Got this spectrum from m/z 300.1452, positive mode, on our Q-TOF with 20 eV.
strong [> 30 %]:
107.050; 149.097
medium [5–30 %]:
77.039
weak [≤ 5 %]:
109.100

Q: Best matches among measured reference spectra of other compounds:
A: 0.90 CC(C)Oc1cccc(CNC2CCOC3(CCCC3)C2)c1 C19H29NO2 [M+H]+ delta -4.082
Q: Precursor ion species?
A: [M+H]+
Q: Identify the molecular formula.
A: C15H17N5O2
Q: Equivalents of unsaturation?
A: 10
Q: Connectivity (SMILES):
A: CCCOc1ccc(Cn2nnc3c(cnn3C)c2=O)cc1
